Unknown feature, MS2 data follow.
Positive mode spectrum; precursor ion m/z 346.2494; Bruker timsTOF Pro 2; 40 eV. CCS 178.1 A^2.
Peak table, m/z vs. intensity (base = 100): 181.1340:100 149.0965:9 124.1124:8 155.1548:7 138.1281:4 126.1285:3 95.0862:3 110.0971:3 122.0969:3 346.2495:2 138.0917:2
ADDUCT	[M+H]+
FORMULA	C20H31N3O2
GROUPS	methoxy, tertiary amine, urea, benzene ring, piperidine, pyrrolidine
SMILES	C1CCC2(CCN(C(=O)NCCc3cc(C)ccc3OC)C2)CN1C
